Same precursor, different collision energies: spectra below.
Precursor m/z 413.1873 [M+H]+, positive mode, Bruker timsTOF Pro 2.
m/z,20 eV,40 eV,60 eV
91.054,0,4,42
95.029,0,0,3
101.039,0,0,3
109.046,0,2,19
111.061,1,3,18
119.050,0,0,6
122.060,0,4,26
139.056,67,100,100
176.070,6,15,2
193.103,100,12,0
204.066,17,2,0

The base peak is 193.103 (C12H14FO+) when the collision energy is low and 139.056 (C8H8FO+) when it is high.
- What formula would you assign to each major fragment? 204.066 C11H10NO3+, 193.103 C12H14FO+, 176.070 C10H10NO2+, 139.056 C8H8FO+, 122.060 C7H8NO+, 111.061 C7H8F+, 109.046 C7H6F+, 91.054 C7H7+
- What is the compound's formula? C23H25FN2O4
- Best-matching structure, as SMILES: CC(NC(=O)CN1C(=O)CCOc2ccccc21)c1ccc(OCC2CC2)c(F)c1
